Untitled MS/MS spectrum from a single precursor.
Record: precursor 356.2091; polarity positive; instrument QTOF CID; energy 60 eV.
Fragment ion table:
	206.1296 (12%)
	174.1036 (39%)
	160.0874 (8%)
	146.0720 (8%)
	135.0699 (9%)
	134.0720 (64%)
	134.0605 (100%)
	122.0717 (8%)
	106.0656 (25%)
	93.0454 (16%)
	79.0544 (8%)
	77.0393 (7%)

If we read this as [M+H]+, the neutral should be 356.2091 - 1.0073 = 355.2018 Da.
Mass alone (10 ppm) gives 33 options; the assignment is C19H25N5O2, error +2.8 ppm, RDBE 10.
Product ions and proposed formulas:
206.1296 C11H16N3O+, loss of C8H10N2O
174.1036 C10H12N3+, loss of C9H14N2O2
160.0874 C9H10N3+, loss of C10H16N2O2
135.0699 C8H9NO+, loss of C11H17N4O
134.0720 C7H8N3+, loss of C12H18N2O2
134.0605 C8H8NO+, loss of C11H18N4O
106.0656 C7H8N+, loss of C12H18N4O2
93.0454 C5H5N2+, loss of C14H21N3O2
79.0544 C6H7+, loss of C13H19N5O2
The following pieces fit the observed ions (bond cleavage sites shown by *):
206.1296 *CC1CC(OC)CN1c1cc(C)ncn1
174.1036 *CC1CC(*)CN1c1cc(C)ncn1
160.0874 *C1CC(*)N(c2cc(C)ncn2)C1
135.0699 *C(=O)Cc1ccncc1C
The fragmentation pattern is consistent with c1(C)cnccc1CC(=O)NCC1CC(OC)CN1c1cc(C)ncn1, formula C19H25N5O2.
